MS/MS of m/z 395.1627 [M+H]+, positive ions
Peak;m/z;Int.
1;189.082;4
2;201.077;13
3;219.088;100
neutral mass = 394.1554
formula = C20H19FN6O2
fragments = 219.088 C10H11N4O2+, 201.077 C10H9N4O+, 189.082 C11H10FN2+
rdbe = 14
class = Quinolines and derivatives / Haloquinolines
smiles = O=C(NO)c1cnc(N2CC3C(C2)C3NCc2ccc3cc(F)ccc3n2)nc1
name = Nanatinostat
instrument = Orbitrap ID-X
collision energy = 20% (normalized)
